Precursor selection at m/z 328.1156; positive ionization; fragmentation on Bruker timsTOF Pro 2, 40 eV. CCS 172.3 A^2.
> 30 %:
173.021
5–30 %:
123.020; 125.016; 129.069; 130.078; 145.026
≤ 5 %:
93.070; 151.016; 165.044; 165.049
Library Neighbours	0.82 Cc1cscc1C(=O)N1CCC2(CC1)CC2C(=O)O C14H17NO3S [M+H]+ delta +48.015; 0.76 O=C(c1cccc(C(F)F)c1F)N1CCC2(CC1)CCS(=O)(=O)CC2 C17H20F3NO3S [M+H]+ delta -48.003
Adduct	[M+H]+
Candidate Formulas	C16H16F3NO3 (+0.3 ppm), C13H21Cl2F2N3 (+0.8 ppm), C14H13N7O3 (+1.0 ppm), C14H21N3O2S2 (+2.5 ppm); 54 CHNOPSFCl formulas within 10 ppm
Formula	C16H16F3NO3
Precursor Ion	C16H17F3NO3+
Rdbe	8
Smiles	O=C(c1ccc(C(F)F)cc1F)N1CCC2(C(=O)O)CCCC12
